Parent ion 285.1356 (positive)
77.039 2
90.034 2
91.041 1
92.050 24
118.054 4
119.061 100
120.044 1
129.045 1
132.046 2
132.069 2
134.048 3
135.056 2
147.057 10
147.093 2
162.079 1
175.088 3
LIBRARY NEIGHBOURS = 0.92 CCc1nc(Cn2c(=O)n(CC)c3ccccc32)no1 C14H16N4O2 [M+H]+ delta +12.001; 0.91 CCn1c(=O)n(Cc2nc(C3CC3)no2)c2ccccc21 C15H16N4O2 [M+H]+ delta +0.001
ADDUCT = [M+H]+
NEUTRAL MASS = 284.1273
FORMULA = C15H16N4O2
PRECURSOR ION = C15H17N4O2+
SMILES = CCn1c(=O)n(Cc2noc(C3CC3)n2)c2ccccc21
NAME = 1-[(5-cyclopropyl-1,2,4-oxadiazol-3-yl)methyl]-3-ethyl-2,3-dihydro-1H-1,3-benzodiazol-2-one
INSTRUMENT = Bruker timsTOF Pro 2
COLLISION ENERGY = 60 eV
